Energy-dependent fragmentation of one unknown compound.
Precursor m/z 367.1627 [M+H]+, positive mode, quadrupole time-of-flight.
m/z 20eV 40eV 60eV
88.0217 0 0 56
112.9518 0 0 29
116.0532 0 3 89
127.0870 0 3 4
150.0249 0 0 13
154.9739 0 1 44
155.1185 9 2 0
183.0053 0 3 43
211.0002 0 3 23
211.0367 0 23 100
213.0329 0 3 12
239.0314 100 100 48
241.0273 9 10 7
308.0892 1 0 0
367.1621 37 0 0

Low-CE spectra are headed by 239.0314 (C10H11N2OS2+); high-CE spectra are headed by 211.0367 (C9H11N2S2+).
Question: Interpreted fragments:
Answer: 239.0314 C10H11N2OS2+, 211.0367 C9H11N2S2+, 211.0002 C8H7N2OS2+, 183.0053 C7H7N2S2+, 154.9739 C5H3N2S2+
Question: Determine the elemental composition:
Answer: C17H26N4OS2
Question: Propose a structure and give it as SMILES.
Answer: CCN(CC)c1nc2sc(C(=O)N3CCC(N(C)CC)C3)cc2s1
Question: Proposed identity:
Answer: 1-[2-(diethylamino)thieno[2,3-d][1,3]thiazole-5-carbonyl]-N-ethyl-N-methylpyrrolidin-3-amine
